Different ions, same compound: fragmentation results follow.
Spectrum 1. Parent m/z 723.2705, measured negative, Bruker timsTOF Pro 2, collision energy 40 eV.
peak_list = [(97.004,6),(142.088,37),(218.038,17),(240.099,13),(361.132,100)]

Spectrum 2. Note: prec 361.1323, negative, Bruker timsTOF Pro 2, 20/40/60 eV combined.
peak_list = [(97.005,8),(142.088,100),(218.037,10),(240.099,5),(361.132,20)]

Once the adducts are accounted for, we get 362.1389 from 723.2705 as [2M-H]-, 362.1396 from 361.1323 as [M-H]-.
formula: C17H19FN4O4
fragments: from the [2M-H]- precursor, 361.132 C17H18FN4O4-, 142.088 C7H12NO2-
smiles: O=C(O)CC1CCCN(C(=O)NCc2nc(-c3cccc(F)c3)no2)C1
